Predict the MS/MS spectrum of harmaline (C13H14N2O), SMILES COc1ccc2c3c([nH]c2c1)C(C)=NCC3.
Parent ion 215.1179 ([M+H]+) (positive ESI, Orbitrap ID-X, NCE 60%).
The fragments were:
strong (>30%): 172.0994 174.0912 200.0943
medium (5-30%): 42.0338 68.0493 131.0728 143.0728 155.0727 157.0758 159.0677 171.0916 183.0678 185.0709 199.0865 215.1180
weak (<5%): 198.0913
